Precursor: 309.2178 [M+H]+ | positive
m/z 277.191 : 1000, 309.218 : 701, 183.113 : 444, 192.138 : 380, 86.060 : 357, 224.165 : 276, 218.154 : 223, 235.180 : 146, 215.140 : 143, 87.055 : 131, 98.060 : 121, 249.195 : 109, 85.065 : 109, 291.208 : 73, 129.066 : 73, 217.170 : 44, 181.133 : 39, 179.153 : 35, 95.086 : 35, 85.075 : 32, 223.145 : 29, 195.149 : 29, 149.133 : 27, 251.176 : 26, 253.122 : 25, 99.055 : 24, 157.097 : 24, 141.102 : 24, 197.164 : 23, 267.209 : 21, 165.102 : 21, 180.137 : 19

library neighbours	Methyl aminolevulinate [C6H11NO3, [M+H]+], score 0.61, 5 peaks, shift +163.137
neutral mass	308.2100
formula	C17H28N2O3
neutral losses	CH4O (methanol) to 277.191
groups	amide; methoxy; piperazine
smiles	COC(C(=O)N1CCN(C(C)=O)C2(CCCCC2)C1)C1CC1
instrument	Bruker timsTOF Pro 2
collision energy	20 eV
ccs	171.8
